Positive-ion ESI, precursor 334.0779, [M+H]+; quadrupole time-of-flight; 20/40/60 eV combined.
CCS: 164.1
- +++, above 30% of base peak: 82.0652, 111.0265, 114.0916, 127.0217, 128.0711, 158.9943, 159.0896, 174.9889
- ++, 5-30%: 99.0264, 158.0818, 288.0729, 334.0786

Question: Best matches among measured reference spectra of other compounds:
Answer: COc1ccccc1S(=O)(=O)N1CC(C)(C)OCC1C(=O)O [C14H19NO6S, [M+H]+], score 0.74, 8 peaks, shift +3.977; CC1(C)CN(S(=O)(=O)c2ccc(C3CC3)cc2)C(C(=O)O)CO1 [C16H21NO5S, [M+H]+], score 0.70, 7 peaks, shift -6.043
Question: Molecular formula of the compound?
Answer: C13H19NO5S2
Question: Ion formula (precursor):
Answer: C13H20NO5S2+
Question: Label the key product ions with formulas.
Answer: 288.0729 C12H18NO3S2+, 174.9889 C6H7O2S2+, 159.0896 C7H13NO3+, 158.9943 C6H7OS2+, 128.0711 C6H10NO2+, 114.0916 C6H12NO+, 111.0265 C6H7S+, 82.0652 C5H8N+
Question: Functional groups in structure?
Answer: carboxylic acid; sulfonamide; morpholine; thiophene
Question: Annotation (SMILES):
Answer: Cc1cc(C)c(S(=O)(=O)N2CC(C)(C)OCC2C(=O)O)s1
